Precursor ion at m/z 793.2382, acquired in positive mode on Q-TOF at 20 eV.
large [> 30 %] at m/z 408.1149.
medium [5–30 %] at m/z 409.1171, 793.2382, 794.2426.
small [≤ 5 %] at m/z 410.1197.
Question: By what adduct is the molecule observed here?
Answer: [2M+Na]+
Question: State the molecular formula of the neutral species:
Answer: C17H18F3N3O4
Question: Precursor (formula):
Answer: C34H36F6N6NaO8+
